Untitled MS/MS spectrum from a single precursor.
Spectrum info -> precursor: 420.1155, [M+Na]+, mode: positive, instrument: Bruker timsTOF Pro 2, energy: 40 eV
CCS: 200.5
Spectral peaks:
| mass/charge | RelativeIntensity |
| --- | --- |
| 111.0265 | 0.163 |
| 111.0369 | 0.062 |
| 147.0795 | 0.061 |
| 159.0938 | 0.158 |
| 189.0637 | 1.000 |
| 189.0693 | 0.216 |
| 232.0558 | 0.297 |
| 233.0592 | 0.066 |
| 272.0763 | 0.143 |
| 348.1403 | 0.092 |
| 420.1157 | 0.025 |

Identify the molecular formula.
C21H20FN3O2S
Output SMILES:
Cc1ccn(CC(=O)NC2CCCc3nc(-c4ccc(F)cc4)sc32)c(=O)c1
